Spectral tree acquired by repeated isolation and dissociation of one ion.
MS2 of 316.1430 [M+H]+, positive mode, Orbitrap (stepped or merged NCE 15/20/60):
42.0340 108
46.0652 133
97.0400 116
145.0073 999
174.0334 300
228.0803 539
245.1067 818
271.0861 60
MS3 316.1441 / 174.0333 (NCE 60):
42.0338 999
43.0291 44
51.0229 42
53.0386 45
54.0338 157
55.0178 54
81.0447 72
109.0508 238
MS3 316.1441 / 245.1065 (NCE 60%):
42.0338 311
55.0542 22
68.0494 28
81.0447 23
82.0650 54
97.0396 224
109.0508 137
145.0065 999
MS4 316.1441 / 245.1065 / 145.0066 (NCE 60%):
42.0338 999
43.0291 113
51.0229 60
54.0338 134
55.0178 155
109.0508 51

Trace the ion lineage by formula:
C12H22N5O3S+, minus C7H14N2O gives C5H8N3O2S+
C12H22N5O3S+, minus C3H5NO gives C9H17N4O2S+, minus C5H12N2 gives C4H5N2O2S+
- State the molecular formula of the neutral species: C12H21N5O3S
- In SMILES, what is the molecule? CCNC(=O)NC1CCN(S(=O)(=O)c2cnn(C)c2)CC1
